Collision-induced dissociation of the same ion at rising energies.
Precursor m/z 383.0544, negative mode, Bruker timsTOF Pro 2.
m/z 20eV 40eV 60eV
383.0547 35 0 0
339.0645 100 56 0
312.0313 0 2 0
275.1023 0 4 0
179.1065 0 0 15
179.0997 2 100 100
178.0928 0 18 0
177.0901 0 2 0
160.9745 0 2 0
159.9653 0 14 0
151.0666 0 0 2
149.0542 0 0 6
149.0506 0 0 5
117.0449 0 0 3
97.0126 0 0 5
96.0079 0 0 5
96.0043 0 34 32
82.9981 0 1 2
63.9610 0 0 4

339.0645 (C15H16FN2O2S2-) is most intense at low collision energy but is overtaken by 179.0997 (C10H12FN2-) at high collision energy.
- Adduct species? [M-H]-
- Suggest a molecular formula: C16H17FN2O4S2
- Structure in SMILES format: c1c(F)cc(NS(=O)(=O)c2cc(C(=O)O)sc2C)cc1N1CCCC1
